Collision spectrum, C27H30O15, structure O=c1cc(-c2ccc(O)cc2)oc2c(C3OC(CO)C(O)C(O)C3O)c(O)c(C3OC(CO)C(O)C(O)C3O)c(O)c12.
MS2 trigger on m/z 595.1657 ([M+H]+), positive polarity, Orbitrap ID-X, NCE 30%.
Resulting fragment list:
{"x": [379.0820,325.0709,409.0927,427.1030,355.0813,337.0709,421.0927,457.1127,439.1035,391.0821,403.0823,349.0708,307.0607,287.0553,481.1144,295.0604],
 "int": [100,94,66,58,57,53,48,47,44,32,32,28,27,25,25,20],
 "assignment": ["C21H15O7+","C18H13O6+","C22H17O8+","C22H19O9+","C19H15O7+","C19H13O6+","C23H17O8+","C23H21O10+","C23H19O9+","C22H15O7+","","C20H13O6+","C18H11O5+","","C25H21O10+","C17H11O5+"]}
